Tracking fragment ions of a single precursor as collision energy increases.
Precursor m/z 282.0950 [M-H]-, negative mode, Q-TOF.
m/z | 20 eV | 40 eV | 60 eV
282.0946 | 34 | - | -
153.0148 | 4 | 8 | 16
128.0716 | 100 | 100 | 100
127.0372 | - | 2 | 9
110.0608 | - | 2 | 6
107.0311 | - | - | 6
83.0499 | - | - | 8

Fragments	128.0716 C6H10NO2-
Formula	C14H15F2NO3
Smiles	C1(C(=O)O)CCCC1NC(=O)Cc1ccc(F)c(F)c1
